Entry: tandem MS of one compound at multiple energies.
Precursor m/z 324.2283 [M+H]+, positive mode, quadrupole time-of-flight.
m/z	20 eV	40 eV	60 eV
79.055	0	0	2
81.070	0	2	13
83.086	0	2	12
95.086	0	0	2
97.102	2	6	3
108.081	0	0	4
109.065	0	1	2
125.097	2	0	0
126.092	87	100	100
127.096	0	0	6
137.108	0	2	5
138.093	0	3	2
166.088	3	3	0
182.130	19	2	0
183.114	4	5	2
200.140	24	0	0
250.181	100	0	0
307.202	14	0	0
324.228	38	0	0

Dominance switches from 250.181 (C15H24NO2+) to 126.092 (C7H12NO+) across the collision energy range.
fragments	307.202 C17H27N2O3+, 250.181 C15H24NO2+, 200.140 C9H18N3O2+, 182.130 C9H16N3O+, 126.092 C7H12NO+, 83.086 C6H11+, 81.070 C6H9+
formula	C17H29N3O3
smiles	O=C(CC1CCCCC1)NC1CCC(C(=O)NCC(N)=O)CC1
name	2-{[4-(2-cyclohexylacetamido)cyclohexyl]formamido}acetamide
